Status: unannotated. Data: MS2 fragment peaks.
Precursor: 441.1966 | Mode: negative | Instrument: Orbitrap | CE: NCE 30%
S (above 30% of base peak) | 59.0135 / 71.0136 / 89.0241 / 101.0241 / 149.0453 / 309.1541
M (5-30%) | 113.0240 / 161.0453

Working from [M-H]-: M = 441.1966 + 1.0073 = 442.2039 Da.
Formula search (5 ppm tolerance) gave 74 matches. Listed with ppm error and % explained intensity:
C17H29F3N4O6 -0.1 ppm, 100%
C15H26N10O6 +0.4 ppm, 100%
C18H34O12 -2.6 ppm, 100%
Fragment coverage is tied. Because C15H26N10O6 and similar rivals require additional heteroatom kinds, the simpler C18H34O12 is chosen (-2.6 ppm; RDBE 2).
The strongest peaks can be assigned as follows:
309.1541 C13H25O8-, loss of an anhydropentose (C5H8O4)
161.0453 C6H9O5-, loss of C12H24O7
149.0453 C5H9O5-, loss of C13H24O7
113.0240 C5H5O3-, loss of C13H28O9; hexuronic-acid or hexose ring fragment
101.0241 C4H5O3-, loss of C14H28O9
89.0241 C3H5O3-, loss of C15H28O9
71.0136 C3H3O2-, loss of C15H30O10
59.0135 C2H3O2-, loss of C16H30O10; acetate or sugar cross-ring ion
Substructures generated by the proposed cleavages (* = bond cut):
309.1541 *OCC1OC(OCCC(O)(CO)C(C)C)C(O)C(O)C1O
161.0453 *COC1OCC(O)(CO)C1O
149.0453 *OC1OCC(O)(CO)C1O
101.0241 *C1OCC(*)(O)C1O
Q: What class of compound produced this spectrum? Lipids and lipid-like molecules > Fatty Acyls > Fatty acyl glycosides
Formula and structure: C18H34O12; CC(C)C(O)(CO)CCOC1OC(COC2OCC(O)(CO)C2O)C(O)C(O)C1O
